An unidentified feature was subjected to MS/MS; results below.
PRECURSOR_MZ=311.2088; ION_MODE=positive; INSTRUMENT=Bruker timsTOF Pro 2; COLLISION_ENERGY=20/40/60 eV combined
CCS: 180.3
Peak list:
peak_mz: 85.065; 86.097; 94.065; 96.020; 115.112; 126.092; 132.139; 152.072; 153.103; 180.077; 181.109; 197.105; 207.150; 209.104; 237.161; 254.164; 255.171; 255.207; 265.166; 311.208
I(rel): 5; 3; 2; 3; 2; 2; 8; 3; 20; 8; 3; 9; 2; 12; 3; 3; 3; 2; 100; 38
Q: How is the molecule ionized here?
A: [M+H]+
Q: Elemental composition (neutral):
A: C15H26N4O3
Q: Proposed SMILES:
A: CCOCC(NC(=O)c1cn(C2CCOCC2)nn1)C(C)C
